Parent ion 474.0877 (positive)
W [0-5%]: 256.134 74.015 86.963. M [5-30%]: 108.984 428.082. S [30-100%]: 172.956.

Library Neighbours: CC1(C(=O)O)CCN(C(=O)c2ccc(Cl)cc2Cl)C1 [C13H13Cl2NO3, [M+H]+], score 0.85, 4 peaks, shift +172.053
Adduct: [M+H]+
Candidate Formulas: C18H24ClF3NO4PS (0.0 ppm), C24H11N9OS (-0.6 ppm), C16H20F4N3O5PS (+1.4 ppm), C24H21Cl2NO5 (+1.6 ppm); 201 CHNOPSFCl formulas within 5 ppm
Formula: C24H21Cl2NO5
Fragments: 428.082 C23H20Cl2NO3+; 256.134 C16H18NO2+; 172.956 C7H3Cl2O+; 108.984 C6H2Cl+; 74.015 C6H2+
Smiles: COc1cccc(OC)c1-c1ccc(CC(NC(=O)c2c(Cl)cccc2Cl)C(=O)O)cc1
Instrument: Orbitrap ID-X, MSn scans merged into one pseudo-MS2
Collision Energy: NCE 15/20/40/60 merged
